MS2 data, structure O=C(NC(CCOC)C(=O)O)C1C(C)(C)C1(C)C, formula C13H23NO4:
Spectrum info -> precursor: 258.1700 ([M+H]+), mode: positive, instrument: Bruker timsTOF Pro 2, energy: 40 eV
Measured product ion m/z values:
69.071 4 C5H9+
83.086 10 C6H11+
97.102 34 C7H13+
110.071 2 C7H10O+
125.097 100 C8H13O+
